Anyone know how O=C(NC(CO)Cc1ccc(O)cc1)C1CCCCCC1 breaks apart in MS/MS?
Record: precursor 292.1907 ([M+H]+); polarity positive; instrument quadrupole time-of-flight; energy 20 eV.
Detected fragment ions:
97.102 53 C7H13+
107.050 51 C7H7O+
133.065 14 C9H9O+
150.092 10 C9H12NO+
168.103 100 C9H14NO2+
274.181 13 C17H24NO2+
275.169 13
292.192 29 C17H26NO3+
